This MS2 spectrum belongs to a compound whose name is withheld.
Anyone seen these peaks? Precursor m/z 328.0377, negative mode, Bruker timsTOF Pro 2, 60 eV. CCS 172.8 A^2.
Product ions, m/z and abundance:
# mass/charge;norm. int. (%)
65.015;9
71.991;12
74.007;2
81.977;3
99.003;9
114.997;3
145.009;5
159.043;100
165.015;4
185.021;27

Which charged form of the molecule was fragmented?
[M-H]-
Mass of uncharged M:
329.0446
Which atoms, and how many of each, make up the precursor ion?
C13H9F3N3O2S-
Identify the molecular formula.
C13H10F3N3O2S
Predicted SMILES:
NC(=O)c1csc(NC(=O)Cc2cccc(C(F)(F)F)c2)n1
